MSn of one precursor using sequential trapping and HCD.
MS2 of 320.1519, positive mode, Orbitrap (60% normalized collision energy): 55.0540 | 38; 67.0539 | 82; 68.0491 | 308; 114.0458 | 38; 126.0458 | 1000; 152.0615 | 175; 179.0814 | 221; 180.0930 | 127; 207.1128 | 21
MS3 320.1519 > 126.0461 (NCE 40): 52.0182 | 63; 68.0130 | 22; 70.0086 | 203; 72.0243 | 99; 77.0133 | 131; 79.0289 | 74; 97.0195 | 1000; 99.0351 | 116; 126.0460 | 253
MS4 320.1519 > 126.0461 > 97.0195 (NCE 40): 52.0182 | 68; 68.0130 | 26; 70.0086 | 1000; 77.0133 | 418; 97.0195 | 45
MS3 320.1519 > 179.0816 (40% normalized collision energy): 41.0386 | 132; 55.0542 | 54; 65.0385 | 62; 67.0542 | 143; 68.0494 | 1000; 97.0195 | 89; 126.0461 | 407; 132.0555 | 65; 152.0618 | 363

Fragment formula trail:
C15H19FN5O2+ -(C10H14N2O2)-> C5H5FN3+ -(CH3N)-> C4H2FN2+
C15H19FN5O2+ -(C6H8FN3)-> C9H11N2O2+
Adduct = [M+H]+
Formula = C15H18FN5O2
Name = 3-cyclopropyl-1-[1-(5-fluoropyrimidin-4-yl)piperidin-4-yl]imidazolidine-2,4-dione
Smiles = O=C1CN(C2CCN(c3ncncc3F)CC2)C(=O)N1C1CC1
